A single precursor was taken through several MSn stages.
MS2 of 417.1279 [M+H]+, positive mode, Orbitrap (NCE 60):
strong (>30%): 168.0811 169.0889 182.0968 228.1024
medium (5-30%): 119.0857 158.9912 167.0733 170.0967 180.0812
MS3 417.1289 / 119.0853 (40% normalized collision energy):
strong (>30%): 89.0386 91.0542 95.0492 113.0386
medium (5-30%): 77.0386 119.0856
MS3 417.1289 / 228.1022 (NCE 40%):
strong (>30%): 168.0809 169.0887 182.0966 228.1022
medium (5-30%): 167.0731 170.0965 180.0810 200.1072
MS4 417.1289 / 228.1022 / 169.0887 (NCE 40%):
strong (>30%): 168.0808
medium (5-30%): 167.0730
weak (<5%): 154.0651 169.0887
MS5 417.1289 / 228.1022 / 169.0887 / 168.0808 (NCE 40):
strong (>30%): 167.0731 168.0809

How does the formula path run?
C21H22FN2O4S+, minus C7H8FNO2S gives C14H14NO2+, minus C2H3O2 gives C12H11N+, minus H gives C12H10N+
State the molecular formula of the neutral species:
C21H21FN2O4S
Tentative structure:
CN(C1CCc2c(c3ccccc3n2CC(=O)O)C1)S(=O)(=O)c1ccc(F)cc1
